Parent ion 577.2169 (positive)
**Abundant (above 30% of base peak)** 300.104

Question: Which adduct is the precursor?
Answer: [2M+Na]+
Question: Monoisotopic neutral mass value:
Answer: 277.1136
Question: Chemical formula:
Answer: C15H19NO2S
Question: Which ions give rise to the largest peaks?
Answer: 300.104 C15H19NNaO2S+
Question: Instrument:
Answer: Bruker timsTOF Pro 2
Question: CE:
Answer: 40 eV
Question: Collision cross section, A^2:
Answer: 226.2
